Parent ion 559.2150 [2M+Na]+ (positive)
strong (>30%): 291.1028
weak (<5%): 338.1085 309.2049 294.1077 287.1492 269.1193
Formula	C14H20O3S
Instrument	Bruker timsTOF Pro 2
Collision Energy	20 eV
Ccs	237.3
